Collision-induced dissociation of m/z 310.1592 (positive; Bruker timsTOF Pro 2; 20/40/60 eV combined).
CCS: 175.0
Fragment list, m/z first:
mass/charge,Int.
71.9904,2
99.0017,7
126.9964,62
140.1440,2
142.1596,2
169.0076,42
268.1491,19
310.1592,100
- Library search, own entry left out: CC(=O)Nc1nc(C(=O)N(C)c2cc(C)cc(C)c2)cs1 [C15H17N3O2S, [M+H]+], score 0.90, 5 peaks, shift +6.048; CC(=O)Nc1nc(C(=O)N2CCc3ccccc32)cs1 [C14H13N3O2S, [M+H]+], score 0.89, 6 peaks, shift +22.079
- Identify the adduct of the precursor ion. [M+H]+
- Formulas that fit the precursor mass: C10H18F3N7O (-1.8 ppm), C15H23N3O2S (+2.7 ppm), C20H20FNO (-3.1 ppm); 26 CHNOPSFCl formulas within 10 ppm
- what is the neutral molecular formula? C15H23N3O2S
- What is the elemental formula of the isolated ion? C15H24N3O2S+
- Identify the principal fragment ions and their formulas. 268.1491 C13H22N3OS+, 169.0076 C6H5N2O2S+, 126.9964 C4H3N2OS+, 99.0017 C3H3N2S+
- Neutral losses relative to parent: C2H2O (ketene) to 268.1491
- Please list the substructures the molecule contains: amide; thiazole
- Any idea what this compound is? N-[4-(4-propylazepane-1-carbonyl)-1,3-thiazol-2-yl]acetamide
- Proposed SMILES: CCCC1CCCN(C(=O)c2csc(NC(C)=O)n2)CC1
